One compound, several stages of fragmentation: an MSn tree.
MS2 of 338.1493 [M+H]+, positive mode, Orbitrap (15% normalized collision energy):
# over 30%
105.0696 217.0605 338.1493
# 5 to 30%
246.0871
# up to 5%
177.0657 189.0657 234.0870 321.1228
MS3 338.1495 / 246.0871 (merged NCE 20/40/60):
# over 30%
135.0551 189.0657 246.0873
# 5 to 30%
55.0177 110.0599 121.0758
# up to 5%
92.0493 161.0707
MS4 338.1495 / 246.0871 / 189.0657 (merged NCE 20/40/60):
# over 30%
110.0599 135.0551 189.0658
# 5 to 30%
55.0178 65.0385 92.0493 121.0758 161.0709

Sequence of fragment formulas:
C19H20N3O3+, minus C7H8 gives C12H12N3O3+, minus C2H3NO gives C10H9N2O2+
- What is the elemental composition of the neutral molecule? C19H19N3O3
- Enter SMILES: Cc1ccc(CNC(=O)COc2cc(=O)n3cccc(C)c3n2)cc1
